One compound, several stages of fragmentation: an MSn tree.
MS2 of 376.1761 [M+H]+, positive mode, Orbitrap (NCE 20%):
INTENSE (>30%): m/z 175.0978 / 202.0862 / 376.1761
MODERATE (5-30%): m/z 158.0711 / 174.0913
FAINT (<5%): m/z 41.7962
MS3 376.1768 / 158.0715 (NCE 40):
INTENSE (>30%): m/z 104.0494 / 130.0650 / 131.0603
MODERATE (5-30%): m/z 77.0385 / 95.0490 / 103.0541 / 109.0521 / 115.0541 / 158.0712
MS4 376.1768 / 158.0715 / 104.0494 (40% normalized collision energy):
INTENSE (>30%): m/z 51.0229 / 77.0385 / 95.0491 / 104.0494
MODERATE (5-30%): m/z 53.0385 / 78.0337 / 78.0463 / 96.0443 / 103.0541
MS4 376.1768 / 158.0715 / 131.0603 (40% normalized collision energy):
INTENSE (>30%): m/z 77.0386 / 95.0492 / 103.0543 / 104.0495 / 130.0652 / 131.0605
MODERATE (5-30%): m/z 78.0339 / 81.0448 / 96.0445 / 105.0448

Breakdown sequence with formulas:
C21H22N5O2+, minus C12H14N2O2 gives C9H8N3+, minus C2H2N2 gives C7H6N+
C21H22N5O2+, minus C12H14N2O2 gives C9H8N3+, minus CHN gives C8H7N2+
{"formula": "C21H21N5O2", "smiles": "O=C(CCC1Cc2ccccc2NC1=O)NCc1ccc(-n2ccnc2)nc1"}
